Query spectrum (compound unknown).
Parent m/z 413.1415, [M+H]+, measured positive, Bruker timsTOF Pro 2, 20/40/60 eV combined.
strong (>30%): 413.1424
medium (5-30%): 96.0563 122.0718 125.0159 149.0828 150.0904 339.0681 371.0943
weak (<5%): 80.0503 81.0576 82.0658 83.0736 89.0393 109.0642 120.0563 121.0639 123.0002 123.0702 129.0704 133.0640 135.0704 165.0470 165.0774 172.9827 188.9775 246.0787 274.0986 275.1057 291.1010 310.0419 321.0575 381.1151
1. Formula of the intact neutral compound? C18H25ClN4O3S
2. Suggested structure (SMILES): COCc1cc(Cl)cc(S(=O)(=O)N2CCCC(c3nncn3C(C)C)C2)c1
